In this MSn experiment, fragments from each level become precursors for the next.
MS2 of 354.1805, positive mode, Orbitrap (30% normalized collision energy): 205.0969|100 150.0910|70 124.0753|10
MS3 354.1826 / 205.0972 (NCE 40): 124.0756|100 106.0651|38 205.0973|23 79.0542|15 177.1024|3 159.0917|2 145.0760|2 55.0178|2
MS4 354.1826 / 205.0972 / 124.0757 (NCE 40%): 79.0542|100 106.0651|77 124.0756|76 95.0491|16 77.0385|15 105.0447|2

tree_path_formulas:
C20H24N3O3+, minus C9H11NO gives C11H13N2O2+
Adduct: [M+H]+
Formula: C20H23N3O3
Smiles: COc1ccc(C)cc1N1CC(C(=O)NCc2cccc(C)n2)CC1=O
